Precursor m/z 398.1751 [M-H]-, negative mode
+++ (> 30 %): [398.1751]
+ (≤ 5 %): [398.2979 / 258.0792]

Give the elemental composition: C21H26ClN5O. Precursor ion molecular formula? C21H25ClN5O-. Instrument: Orbitrap ID-X. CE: NCE 20.
